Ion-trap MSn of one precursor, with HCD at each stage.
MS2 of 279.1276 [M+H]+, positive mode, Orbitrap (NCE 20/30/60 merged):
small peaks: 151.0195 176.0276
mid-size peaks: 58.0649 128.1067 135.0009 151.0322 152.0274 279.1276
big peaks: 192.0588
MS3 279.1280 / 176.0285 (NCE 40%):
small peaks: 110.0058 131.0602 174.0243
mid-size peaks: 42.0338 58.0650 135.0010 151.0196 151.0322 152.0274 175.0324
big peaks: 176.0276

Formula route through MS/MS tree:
C13H19N4OS+, minus C5H13NO gives C8H6N3S+
Formula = C13H18N4OS
Smiles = C(C)(CN1CCOCC1)Nc1ncnc2sccc12
